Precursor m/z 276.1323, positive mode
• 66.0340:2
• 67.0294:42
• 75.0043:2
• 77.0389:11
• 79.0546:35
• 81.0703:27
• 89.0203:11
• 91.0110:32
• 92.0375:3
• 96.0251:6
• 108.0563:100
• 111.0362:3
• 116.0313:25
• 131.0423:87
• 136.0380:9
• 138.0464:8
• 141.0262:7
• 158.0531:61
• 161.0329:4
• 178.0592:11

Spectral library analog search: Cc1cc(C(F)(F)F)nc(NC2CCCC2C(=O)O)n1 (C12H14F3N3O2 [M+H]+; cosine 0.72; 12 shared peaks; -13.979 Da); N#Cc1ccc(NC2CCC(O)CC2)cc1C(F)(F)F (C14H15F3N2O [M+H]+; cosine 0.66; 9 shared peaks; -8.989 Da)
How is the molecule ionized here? [M+H]+
Formulas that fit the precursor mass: C12H16F3N3O (+1.7 ppm), C10H13N9O (+2.6 ppm), C12H22ClN3S (+9.9 ppm); 16 CHNOPSFCl formulas within 10 ppm
Q: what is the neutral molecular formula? C12H16F3N3O
Unsaturation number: 5
What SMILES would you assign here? Cc1cc(C(F)(F)F)nc(NC2CCC(O)CC2)n1
MS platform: Bruker timsTOF Pro 2
Which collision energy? 60 eV
Collision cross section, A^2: 163.9
